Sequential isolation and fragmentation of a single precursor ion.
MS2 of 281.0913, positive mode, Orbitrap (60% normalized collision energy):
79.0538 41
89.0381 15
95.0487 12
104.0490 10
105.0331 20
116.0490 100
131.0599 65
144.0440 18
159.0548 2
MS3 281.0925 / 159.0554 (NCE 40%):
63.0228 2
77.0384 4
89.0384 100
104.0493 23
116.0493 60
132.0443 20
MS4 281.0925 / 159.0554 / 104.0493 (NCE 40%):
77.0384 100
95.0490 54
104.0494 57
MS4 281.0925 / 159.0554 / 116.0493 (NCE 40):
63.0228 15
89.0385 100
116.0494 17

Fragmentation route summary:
C16H13N2O3+, minus C7H6O2 gives C9H7N2O+, minus C2HNO gives C7H6N+
C16H13N2O3+, minus C7H6O2 gives C9H7N2O+, minus CHNO gives C8H6N+
adduct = [M+H]+
formula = C16H12N2O3
smiles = o1c(-c2ccccc2)nc(C(N)=O)c1Oc1ccccc1
